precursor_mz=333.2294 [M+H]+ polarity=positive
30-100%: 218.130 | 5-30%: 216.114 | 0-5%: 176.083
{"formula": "C18H28N4O2", "fragments": "218.130 C12H16N3O+; 216.114 C12H14N3O+; 176.083 C9H10N3O+", "smiles": "Cc1cc(CNC(=O)N2CCCC2(C)CO)cc(N2CCCC2)n1", "instrument": "Bruker timsTOF Pro 2", "collision_energy": "40 eV", "ccs": "186.2"}
